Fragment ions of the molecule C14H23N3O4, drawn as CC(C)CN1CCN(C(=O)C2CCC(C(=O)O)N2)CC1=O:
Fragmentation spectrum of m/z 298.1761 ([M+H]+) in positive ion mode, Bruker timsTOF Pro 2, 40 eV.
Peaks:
68.049  77 C4H6N+
72.044  11 C3H6NO+
86.097  11 C5H12N+
96.044  7 C5H6NO+
100.112  7 C6H14N+
101.071  11 C4H9N2O+
114.055  100 C5H8NO2+
127.123  3 C7H15N2+
128.108  12 C7H14NO+
129.067  5 C5H9N2O2+
129.139  10 C7H17N2+
139.086  6 C7H11N2O+
153.103  2 C8H13N2O+
157.134  69 C8H17N2O+
181.099  2
252.171  18 C13H22N3O2+
